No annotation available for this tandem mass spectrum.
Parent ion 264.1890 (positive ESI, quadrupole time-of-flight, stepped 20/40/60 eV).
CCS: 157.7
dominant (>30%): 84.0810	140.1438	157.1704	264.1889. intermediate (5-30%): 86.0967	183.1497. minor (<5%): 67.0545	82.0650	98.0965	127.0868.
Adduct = [M+H]+
Formula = C12H23F2N3O
Smiles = CC(C)CN1CCCC1CNC(=O)NCC(F)F
